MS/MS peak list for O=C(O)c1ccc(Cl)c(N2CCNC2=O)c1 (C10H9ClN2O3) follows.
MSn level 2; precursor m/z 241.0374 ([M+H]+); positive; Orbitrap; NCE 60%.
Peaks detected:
{"peak_list": {"99.000": 17, "104.049": 11, "117.057": 59, "118.065": 9, "132.044": 9, "139.006": 23, "139.018": 10, "159.055": 100, "160.063": 13, "177.066": 22, "187.050": 19, "195.032": 19}}
